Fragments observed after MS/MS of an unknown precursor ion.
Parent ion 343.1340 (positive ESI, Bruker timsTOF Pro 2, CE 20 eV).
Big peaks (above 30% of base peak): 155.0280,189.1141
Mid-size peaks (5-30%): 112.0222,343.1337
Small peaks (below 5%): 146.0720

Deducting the [M+H]+ adduct from the precursor gives 343.1340 - 1.0073 = 342.1267 Da.
Elemental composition C16H18N6OS (+1.3 ppm, RDBE 11), picked from 73 formulas within 10 ppm.
Fragment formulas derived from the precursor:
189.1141 C10H13N4+, loss of C6H6N2OS
155.0280 C6H7N2OS+, loss of C10H12N4
112.0222 C5H6NS+, loss of C11H13N5O
These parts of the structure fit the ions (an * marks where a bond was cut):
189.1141 *N1CCN(c2cc(C#N)ccn2)CC1
155.0280 *C(=O)NCc1nc(C)cs1
112.0222 *Cc1nc(C)cs1
Our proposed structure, Cc1csc(CNC(=O)N2CCN(c3cc(C#N)ccn3)CC2)n1, matches the formula C16H18N6OS.
